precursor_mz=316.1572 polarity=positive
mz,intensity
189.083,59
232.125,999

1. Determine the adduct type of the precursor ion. [M+H]+
2. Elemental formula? C16H18FN5O
3. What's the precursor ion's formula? C16H19FN5O+
4. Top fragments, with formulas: 232.125 C13H15FN3+, 189.083 C11H10FN2+
5. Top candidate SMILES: Cc1noc(C2CN(Cc3ccc(F)c(C#N)c3)CCN2C)n1
6. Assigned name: 2-fluoro-5-{[4-methyl-3-(3-methyl-1,2,4-oxadiazol-5-yl)piperazin-1-yl]methyl}benzonitrile
7. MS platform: Bruker timsTOF Pro 2
8. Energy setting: 20 eV
9. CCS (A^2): 195.2
